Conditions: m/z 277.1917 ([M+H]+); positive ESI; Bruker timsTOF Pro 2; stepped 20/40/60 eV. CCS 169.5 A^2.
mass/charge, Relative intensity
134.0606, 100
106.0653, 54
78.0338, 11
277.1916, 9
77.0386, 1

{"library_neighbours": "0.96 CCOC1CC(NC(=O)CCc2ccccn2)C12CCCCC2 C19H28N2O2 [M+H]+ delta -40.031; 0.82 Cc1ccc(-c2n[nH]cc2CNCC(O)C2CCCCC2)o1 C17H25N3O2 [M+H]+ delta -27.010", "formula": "C16H24N2O2", "smiles": "CC(C)C1OCCC1CNC(=O)CCc1ccccn1"}
